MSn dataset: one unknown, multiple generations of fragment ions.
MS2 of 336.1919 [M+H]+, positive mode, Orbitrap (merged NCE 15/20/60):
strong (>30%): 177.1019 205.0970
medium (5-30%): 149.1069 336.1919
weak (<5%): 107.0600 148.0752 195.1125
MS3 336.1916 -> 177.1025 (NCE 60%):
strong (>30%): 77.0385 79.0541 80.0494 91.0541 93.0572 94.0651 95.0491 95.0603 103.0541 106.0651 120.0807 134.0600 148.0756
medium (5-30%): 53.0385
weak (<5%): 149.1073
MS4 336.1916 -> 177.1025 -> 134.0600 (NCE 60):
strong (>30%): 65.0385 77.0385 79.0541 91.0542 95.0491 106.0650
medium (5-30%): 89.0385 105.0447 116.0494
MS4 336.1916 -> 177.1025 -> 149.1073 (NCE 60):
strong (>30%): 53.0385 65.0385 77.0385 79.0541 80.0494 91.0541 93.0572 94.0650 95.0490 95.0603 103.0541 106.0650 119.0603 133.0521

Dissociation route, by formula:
C17H26N3O4+ -(C7H13NO3)-> C10H13N2O+ -(C2H5N)-> C8H8NO+
C17H26N3O4+ -(C7H13NO3)-> C10H13N2O+ -(CO)-> C9H13N2+
Question: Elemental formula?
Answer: C17H25N3O4
Question: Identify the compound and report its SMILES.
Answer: CC(C)CC(NC(=O)Cn1nc2c(cc1=O)CCCCC2)C(=O)O
